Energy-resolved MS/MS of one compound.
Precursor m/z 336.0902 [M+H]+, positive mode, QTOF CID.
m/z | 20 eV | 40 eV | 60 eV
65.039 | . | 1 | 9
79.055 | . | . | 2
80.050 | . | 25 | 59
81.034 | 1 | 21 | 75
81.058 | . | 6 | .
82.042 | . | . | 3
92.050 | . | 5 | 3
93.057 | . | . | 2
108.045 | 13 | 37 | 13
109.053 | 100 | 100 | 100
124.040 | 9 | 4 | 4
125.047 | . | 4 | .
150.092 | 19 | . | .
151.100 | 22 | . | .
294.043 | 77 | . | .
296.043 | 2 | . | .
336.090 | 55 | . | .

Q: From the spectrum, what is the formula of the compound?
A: C16H17NO5S
Q: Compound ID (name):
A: 4-[(3-propoxyphenyl)sulfamoyl]benzoic acid
Q: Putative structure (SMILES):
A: CCCOc1cccc(NS(=O)(=O)c2ccc(C(=O)O)cc2)c1
